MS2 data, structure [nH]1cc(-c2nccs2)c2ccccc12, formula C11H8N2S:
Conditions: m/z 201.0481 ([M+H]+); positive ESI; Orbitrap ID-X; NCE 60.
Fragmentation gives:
57.9871 | 64
58.9950 | 1000
116.0495 | 99 [C8H6N+]
117.0573 | 72 [C8H7N+]
130.0652 | 58
142.0526 | 244
143.0605 | 122
160.0217 | 135
168.0685 | 72
173.0297 | 44
174.0375 | 67
201.0485 | 215 [C11H9N2S+]
